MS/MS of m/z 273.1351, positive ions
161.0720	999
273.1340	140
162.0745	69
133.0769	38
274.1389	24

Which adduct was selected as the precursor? [M+H-H2O]+. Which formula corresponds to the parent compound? C14H18N4O3. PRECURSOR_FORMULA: C14H17N4O2+. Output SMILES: CC1Cc2c(C(=O)N(C)Cc3ccon3)n[nH]c2C(C)O1. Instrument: Bruker timsTOF Pro 2. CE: 20 eV. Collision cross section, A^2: 161.0.
